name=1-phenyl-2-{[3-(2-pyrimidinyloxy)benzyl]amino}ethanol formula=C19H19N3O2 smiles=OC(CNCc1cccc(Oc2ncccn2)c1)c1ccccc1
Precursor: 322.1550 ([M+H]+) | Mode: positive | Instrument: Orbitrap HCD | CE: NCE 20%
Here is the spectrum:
120.081: 4
185.071: 100
275.118: 3
287.118: 28
304.145: 52
322.155: 6
